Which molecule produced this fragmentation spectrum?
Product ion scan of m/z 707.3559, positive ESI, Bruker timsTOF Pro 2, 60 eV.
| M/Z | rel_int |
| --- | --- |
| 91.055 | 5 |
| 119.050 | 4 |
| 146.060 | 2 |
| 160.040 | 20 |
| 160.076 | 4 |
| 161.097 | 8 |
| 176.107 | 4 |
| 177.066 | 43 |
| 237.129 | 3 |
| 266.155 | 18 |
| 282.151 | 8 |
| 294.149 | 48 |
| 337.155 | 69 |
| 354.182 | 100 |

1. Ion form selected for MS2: [2M+H]+
2. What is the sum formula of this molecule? C20H23N3O3
3. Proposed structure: COc1ccc(C2CCN(C(=O)c3ccc(CNC(N)=O)cc3)C2)cc1
